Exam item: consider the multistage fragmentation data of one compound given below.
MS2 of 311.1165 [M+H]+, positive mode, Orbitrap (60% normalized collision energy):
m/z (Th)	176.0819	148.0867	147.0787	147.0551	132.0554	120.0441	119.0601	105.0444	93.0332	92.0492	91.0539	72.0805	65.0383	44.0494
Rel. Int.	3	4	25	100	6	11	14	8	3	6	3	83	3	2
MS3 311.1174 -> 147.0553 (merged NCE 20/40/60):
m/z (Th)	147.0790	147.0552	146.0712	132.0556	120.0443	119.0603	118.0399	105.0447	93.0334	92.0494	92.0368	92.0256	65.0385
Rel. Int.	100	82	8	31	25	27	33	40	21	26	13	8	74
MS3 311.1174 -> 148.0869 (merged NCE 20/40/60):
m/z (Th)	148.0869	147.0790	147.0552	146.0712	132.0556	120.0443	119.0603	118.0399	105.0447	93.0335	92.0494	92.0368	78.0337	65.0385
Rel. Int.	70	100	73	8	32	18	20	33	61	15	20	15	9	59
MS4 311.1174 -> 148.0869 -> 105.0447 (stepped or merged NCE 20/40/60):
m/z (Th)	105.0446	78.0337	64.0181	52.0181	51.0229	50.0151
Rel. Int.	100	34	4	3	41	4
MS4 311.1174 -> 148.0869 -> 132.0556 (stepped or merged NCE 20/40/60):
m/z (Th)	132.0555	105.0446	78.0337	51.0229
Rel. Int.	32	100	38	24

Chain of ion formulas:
C13H19N4O3S+ -(C5H12N2O2S)-> C8H7N2O+
C13H19N4O3S+ -(C5H9NO3S)-> C8H10N3+ -(C2H5N)-> C6H5N2+
C13H19N4O3S+ -(C5H9NO3S)-> C8H10N3+ -(CH4)-> C7H6N3+
1. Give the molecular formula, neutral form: C13H18N4O3S
2. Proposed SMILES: O=S(=O)(NCCn1cc(-c2ccoc2)cn1)N1CCCC1
